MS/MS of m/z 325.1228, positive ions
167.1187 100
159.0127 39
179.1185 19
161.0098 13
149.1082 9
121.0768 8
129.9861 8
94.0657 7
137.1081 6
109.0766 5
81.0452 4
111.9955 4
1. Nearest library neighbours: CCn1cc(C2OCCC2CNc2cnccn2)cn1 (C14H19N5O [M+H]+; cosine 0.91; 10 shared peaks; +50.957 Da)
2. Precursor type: [M+H]+
3. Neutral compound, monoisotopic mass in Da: 324.1153
4. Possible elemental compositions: C15H18ClFN4O (+0.6 ppm), C11H19F2N4O3P (-2.3 ppm), C13H14F2N6O2 (+2.8 ppm), C14H22ClFO5 (+4.8 ppm), C11H22FN4O2PS (-9.2 ppm); 61 CHNOPSFCl formulas within 10 ppm
5. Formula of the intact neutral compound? C15H18ClFN4O
6. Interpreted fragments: 179.1185 C10H15N2O+, 167.1187 C9H15N2O+, 159.0127 C6H5ClFN2+, 129.9861 C5H2ClFN+, 94.0657 C6H8N+
7. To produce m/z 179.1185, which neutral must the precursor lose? C5H4ClFN2
8. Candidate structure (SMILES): CCn1cc(C2OCCC2CNc2ncc(Cl)cc2F)cn1
9. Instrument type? Bruker timsTOF Pro 2
10. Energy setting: stepped 20/40/60 eV
11. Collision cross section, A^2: 172.2
